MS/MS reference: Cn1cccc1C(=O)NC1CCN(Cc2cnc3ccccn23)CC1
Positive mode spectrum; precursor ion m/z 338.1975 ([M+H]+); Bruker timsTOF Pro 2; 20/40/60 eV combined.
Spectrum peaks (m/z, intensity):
{"peaks": [[78.034, 40, "C5H4N+"], [108.045, 149, "C6H6NO+"], [119.061, 90, "C7H7N2+"], [131.061, 999, "C8H7N2+"], [338.197, 21, "C19H24N5O+"]]}
CCS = 192.5
